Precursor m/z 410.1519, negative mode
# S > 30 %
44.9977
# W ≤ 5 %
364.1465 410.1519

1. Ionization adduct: [M+HCOO]-
2. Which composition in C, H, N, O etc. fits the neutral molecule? C21H20FN3O2
3. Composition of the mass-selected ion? C22H21FN3O4-
4. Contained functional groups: amide, benzene ring, indole, pyrrolidine, aryl fluoride
5. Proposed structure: NC(=O)c1cn(CC(=O)N2CCCC2c2ccc(F)cc2)c2ccccc12
6. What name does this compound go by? 1-{2-[2-(4-fluorophenyl)pyrrolidin-1-yl]-2-oxoethyl}-1H-indole-3-carboxamide
7. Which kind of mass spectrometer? Orbitrap ID-X
8. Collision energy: NCE 15%
